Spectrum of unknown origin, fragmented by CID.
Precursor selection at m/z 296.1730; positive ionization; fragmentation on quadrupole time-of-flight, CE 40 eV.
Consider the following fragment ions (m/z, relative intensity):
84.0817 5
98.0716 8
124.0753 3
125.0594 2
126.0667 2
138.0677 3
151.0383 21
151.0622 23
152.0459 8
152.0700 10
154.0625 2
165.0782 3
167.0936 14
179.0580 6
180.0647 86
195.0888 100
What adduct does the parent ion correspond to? [M+H]+. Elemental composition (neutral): C13H21N5O3. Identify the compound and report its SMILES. CCC1(O)CN(C(=O)Nc2c(OC)ncnc2N(C)C)C1.
